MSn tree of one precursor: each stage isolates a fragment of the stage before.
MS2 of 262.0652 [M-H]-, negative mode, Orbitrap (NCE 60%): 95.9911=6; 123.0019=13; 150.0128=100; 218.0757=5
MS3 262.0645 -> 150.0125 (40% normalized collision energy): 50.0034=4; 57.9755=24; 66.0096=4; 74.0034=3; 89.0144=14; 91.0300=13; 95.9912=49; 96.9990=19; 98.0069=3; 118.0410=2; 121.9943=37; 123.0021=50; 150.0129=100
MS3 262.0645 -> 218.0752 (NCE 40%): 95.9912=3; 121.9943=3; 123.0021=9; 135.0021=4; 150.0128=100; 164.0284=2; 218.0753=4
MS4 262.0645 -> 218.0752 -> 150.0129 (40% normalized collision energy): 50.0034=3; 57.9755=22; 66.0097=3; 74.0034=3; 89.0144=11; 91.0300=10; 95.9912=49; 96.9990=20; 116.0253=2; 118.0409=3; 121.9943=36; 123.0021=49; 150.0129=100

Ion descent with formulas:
C12H12N3O2S- -(C6H8O2)-> C6H4N3S-
C12H12N3O2S- -(CO2)-> C11H12N3S- -(C5H8)-> C6H4N3S-
Which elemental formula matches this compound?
C12H13N3O2S
Elucidated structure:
O=C(O)C1CCCN(c2ncnc3sccc23)C1
